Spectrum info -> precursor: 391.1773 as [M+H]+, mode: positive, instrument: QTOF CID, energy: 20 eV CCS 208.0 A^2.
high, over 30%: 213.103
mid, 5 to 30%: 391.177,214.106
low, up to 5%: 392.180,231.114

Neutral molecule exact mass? 390.1692. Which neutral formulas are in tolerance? C20H27N2O4P (-2.1 ppm), C22H22N4O3 (+2.1 ppm), C22H22F4N2 (-4.8 ppm), C19H28F2O4S (+6.1 ppm), C15H29ClF2N2O5 (-8.4 ppm); 109 CHNOPSFCl formulas within 10 ppm. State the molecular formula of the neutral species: C22H22N4O3. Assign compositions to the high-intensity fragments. 213.103 C13H13N2O+. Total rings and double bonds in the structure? 14. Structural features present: amide; lactam; benzene ring; pyrazole. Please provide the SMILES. C(C)(C)c1cc(C(=O)Nc2ccc3c(c2)NC(=O)C(C)O3)nn1-c1ccccc1.
